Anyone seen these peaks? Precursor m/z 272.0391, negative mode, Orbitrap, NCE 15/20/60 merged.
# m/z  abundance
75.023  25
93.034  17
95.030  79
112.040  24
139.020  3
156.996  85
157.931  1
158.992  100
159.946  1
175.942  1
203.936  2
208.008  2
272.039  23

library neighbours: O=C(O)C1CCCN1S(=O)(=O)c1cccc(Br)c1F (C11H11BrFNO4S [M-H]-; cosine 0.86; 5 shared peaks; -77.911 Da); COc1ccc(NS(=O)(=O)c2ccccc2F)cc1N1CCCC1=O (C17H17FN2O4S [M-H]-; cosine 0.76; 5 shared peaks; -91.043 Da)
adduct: [M-H]-
formula: C11H12FNO4S
precursor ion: C11H11FNO4S-
rdbe: 6
groups: carboxylic acid; sulfonamide; benzene ring; pyrrolidine; aryl fluoride
smiles: S(=O)(=O)(c1ccccc1F)N1CCCC1C(=O)O
